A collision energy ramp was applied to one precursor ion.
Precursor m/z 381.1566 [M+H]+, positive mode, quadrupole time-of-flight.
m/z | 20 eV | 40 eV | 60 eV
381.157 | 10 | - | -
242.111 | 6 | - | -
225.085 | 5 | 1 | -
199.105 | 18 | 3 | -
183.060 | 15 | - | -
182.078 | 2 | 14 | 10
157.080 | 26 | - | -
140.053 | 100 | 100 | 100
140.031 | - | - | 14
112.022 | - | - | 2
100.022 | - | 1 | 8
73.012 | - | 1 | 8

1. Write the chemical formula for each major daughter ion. 199.105 C10H13F2N2+; 182.078 C10H10F2N+; 140.053 C7H10NS+; 140.031 C7H4F2N+
2. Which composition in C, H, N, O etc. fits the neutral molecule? C18H22F2N4OS
3. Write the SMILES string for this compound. Cc1cnc(C(C)(C)NC(=O)NC2CCN(c3c(F)cccc3F)C2)s1
